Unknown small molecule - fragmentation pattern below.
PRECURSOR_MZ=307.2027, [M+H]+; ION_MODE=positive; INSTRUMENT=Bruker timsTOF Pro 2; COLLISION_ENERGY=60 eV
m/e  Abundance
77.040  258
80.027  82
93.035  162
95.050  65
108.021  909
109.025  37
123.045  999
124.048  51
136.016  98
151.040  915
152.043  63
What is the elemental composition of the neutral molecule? C17H26N2O3
Q: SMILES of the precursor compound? CNCC1CCN(C(=O)c2ccc(OC(C)C)c(OC)c2)C1
